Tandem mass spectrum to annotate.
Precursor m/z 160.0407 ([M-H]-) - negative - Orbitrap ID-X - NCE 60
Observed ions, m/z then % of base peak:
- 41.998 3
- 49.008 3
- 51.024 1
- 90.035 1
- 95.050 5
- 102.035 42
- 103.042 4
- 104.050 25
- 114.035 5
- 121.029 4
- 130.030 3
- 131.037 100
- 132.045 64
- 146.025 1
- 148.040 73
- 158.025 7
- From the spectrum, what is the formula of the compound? C9H7NO2
- Proposed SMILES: O=Cc1c[nH]c2cccc(O)c12
- Proper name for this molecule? 4-hydroxy-1H-indole-3-carbaldehyde
